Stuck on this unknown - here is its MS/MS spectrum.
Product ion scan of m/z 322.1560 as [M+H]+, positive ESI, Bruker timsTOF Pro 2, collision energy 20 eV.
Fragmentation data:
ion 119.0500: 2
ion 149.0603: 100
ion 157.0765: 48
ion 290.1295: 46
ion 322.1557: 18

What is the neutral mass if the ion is [M+H]+? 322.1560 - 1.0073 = 321.1487 Da.
34 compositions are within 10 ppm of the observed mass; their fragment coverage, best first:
C16H20FN3O3 -0.5 ppm, 100%
C17H24NO3P -2.0 ppm, 100%
C18H24ClNO2 -2.6 ppm, 100%
C19H19N3O2 +3.1 ppm, 100%
C9H17F2N9O2 +4.3 ppm, 100%
Result: C19H19N3O2 (+3.1 ppm, RDBE 12). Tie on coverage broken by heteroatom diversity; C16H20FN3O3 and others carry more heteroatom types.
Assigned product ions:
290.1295 C18H16N3O+, loss of methanol (CH4O)
157.0765 C10H9N2+, loss of C9H11NO2
149.0603 C9H9O2+, loss of C10H11N3
Substructure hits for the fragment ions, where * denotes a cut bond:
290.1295 *Cc1ccccc1C(=O)NCc1ccccc1-n1cccn1
157.0765 *Cc1ccccc1-n1cccn1
149.0603 *C(=O)c1ccccc1COC
All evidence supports C19H19N3O2 with the connectivity c1(-n2cccn2)ccccc1CNC(=O)c1ccccc1COC.
